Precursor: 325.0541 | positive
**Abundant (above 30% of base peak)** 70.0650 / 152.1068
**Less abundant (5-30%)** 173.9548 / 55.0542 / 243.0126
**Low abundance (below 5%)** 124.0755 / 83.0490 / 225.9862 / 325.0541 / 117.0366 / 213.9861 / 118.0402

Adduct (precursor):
[M+H]+
Which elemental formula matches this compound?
C14H17BrN2O2
Exercise: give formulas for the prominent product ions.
173.9548 C5H5BrNO+; 152.1068 C9H14NO+; 70.0650 C4H8N+
Do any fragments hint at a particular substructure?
70.0650 = pyrrolinium (proline/pyrrolidine immonium)
Structure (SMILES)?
O=C(C1CCC1)N1CCC(Oc2ccc(Br)cn2)C1
Which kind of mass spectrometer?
Orbitrap ID-X
Collision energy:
NCE 30
